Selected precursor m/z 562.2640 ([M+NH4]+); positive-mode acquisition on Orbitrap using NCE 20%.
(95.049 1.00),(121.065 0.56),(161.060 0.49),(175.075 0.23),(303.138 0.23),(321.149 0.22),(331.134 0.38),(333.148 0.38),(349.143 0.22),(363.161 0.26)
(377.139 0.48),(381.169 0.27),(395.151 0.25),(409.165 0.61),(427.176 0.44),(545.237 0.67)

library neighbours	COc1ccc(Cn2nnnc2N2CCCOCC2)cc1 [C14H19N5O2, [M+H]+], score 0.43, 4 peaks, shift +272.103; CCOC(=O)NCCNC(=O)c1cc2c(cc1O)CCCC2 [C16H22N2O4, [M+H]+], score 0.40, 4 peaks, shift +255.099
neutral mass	544.2308
formula	C29H36O10
class	Lipids and lipid-like molecules > Steroids and steroid derivatives > Steroid lactones
smiles	COC(=O)C=CC12COC(C)(C)C1C(O)C(OC(C)=O)C1(C)C2CCC2(C)C(c3ccoc3)OC(=O)C3OC321
